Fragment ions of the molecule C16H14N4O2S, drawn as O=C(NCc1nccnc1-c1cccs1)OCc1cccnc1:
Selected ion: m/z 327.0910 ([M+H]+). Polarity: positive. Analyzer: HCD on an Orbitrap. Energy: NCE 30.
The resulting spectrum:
• 65.0385 (int. 2)
• 92.0493 (int. 100)
• 94.0650 (int. 4)
• 110.0598 (int. 2)
• 175.0324 (int. 11)
• 190.0433 (int. 3)
• 266.0745 (int. 15)
